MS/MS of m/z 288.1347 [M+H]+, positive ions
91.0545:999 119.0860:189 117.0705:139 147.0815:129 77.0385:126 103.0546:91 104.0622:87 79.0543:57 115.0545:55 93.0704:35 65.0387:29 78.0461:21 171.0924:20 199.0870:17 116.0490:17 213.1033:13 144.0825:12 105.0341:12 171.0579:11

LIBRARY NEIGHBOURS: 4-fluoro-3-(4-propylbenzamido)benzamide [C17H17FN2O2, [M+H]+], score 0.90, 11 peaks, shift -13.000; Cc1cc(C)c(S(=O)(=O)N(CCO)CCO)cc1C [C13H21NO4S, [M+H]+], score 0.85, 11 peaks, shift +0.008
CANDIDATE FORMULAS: C15H17N3O3 (+1.5 ppm), C9H23Cl2N5O (-1.9 ppm), C10H17F4N3O2 (+6.0 ppm), C15H17F4N (-8.0 ppm), C11H23ClFNO4 (-8.8 ppm); 28 CHNOPSFCl formulas within 10 ppm
FORMULA: C15H17N3O3
PRECURSOR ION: C15H18N3O3+
DIAGNOSTIC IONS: 91.0545 = benzyl/tropylium; 77.0385 = phenyl
SMILES: CC(C)c1cccc(C(=O)Nc2cnn(CC(=O)O)c2)c1
NAME: 2-{4-[3-(propan-2-yl)benzamido]-1H-pyrazol-1-yl}acetic acid
INSTRUMENT: Bruker timsTOF Pro 2
COLLISION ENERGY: 60 eV
CCS: 179.6
